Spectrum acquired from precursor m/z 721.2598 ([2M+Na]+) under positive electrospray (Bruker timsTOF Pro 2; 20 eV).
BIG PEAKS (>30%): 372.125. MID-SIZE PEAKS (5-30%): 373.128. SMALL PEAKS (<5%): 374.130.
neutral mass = 349.1350
formula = C16H17F2N5O2
